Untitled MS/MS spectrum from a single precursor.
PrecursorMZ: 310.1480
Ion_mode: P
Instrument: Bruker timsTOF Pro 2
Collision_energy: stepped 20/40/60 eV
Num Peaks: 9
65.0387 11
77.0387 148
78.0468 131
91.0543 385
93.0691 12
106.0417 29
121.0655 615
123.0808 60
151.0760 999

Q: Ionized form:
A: [M+H]+
Q: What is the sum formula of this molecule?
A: C16H23NO3S
Q: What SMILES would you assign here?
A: COc1ccc(OC)c(CN(C(=O)C(C)SC)C2CC2)c1
